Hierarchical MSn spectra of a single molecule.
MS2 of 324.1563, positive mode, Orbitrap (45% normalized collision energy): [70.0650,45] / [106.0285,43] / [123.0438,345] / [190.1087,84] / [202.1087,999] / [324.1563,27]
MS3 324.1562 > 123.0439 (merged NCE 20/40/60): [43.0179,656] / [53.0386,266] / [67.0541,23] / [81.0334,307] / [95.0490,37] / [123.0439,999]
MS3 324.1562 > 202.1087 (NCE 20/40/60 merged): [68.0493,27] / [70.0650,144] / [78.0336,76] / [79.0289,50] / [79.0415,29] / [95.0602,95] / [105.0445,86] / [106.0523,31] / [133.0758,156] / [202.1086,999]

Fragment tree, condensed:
C16H18N7O+ -(C6H6N2O)-> C10H12N5+
adduct: [M+H]+
formula: C16H17N7O
smiles: O=C(NCc1nnc2ccc(N3CCCC3)nn12)c1ccncc1
